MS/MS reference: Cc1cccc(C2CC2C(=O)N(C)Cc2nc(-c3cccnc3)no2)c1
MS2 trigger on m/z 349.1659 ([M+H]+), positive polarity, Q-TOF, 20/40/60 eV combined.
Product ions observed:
91.055  103 <C7H7+>
105.045  780
115.055  109 <C9H7+>
131.086  282 <C10H11+>
141.070  243 <C11H9+>
144.058  245 <C8H6N3+>
159.081  310 <C11H11O+>
349.167  1000 <C20H21N4O2+>
Ion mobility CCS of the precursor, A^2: 181.6
